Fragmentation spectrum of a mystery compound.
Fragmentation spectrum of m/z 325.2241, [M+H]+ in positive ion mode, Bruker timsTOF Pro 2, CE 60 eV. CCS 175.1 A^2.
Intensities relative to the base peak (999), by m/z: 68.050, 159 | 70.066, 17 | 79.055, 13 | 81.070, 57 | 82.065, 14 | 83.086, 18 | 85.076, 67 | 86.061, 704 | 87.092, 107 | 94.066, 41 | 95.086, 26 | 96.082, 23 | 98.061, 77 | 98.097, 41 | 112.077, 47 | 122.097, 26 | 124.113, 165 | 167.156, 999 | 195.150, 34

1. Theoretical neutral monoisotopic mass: 324.2161
2. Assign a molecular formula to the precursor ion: C16H29N4O3+
3. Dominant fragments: 167.156 C10H19N2+, 124.113 C8H14N+, 86.061 C4H8NO+
4. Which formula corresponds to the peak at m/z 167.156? C10H19N2+
5. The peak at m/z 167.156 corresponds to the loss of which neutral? C6H10N2O3
6. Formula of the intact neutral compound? C16H28N4O3
7. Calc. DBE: 5
8. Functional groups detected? amide, alcohol, secondary amine, tertiary amine, piperazine, pyrrolidine
9. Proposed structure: C1CCCC(C(N)=O)(N2CCN(C(=O)C3CC(O)CN3)CC2)C1
